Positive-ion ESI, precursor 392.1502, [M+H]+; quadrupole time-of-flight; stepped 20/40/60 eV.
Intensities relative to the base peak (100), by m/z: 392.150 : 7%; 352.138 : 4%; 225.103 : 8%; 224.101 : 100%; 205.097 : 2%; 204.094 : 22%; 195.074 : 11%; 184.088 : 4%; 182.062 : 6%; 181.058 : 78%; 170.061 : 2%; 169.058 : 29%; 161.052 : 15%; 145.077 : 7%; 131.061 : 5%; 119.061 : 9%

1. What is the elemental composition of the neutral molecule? C19H17F4N5
2. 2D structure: CC(NCc1nc2ccccc2n1C(F)F)c1nc2ccccc2n1C(F)F
